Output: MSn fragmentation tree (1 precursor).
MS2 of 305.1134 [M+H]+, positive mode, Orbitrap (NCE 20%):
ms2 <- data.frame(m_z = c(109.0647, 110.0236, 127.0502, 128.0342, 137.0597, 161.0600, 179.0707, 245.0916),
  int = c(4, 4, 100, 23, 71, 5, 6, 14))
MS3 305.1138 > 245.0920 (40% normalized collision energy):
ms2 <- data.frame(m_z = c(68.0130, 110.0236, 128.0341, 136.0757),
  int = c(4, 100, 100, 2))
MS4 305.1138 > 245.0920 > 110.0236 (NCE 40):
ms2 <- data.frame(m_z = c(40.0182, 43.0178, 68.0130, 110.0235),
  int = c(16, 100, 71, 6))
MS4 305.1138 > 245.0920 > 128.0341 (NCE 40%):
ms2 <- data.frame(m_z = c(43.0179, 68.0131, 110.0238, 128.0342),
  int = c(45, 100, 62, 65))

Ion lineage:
C15H17N2O5+ -(C2H4O2)-> C13H13N2O3+ -(C8H9NO)-> C5H4NO2+
Formula: C15H16N2O5
Smiles: COc1cccc(C(CC(=O)O)NC(=O)c2ncoc2C)c1
